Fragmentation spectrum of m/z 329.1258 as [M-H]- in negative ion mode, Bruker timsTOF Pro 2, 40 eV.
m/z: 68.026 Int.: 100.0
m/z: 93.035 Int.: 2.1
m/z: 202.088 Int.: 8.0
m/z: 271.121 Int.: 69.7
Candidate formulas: C16H18N4O4 (+0.8 ppm), C12H26O8S (-5.3 ppm), C12H14N10O2 (+9.0 ppm); 56 CHNOPSFCl formulas within 10 ppm. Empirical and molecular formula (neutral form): C16H18N4O4. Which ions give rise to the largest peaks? 271.121 C14H15N4O2-, 202.088 C12H12NO2-, 68.026 C2H2N3-. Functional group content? carboxylic acid; amide; benzene ring; pyrrolidine. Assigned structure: O=C(O)COc1ccc(C(=O)N2CCCC2Cn2cncn2)cc1.
